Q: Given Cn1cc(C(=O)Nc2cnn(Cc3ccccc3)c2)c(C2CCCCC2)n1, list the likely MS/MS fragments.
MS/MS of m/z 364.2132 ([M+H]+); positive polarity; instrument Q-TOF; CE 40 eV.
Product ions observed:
83.0609 (4, C4H7N2+), 91.0549 (100, C7H7+), 95.0608 (2, C5H7N2+), 109.0401 (7, C5H5N2O+), 123.0558 (3, C6H7N2O+), 163.1237 (3, C10H15N2+), 165.1392 (5, C10H17N2+), 171.0923 (4, C11H11N2+), 173.1081 (21, C11H13N2+), 189.1025 (3, C11H13N2O+), 191.1189 (16, C11H15N2O+), 213.1140 (6), 224.0822 (6), 255.1863 (4), 282.1353 (5, C15H16N5O+), 364.2143 (16, C21H26N5O+)
CCS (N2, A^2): 200.2
